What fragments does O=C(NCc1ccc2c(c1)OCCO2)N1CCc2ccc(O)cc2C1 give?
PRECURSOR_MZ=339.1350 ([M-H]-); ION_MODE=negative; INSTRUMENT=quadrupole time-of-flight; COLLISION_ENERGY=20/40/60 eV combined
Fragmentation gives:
119.051:38[C8H7O-] 146.060:3[C9H8NO-] 148.077:100[C9H10NO-] 191.083:13[C10H11N2O2-] 339.136:89[C19H19N2O4-]
Ion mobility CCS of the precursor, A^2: 173.6
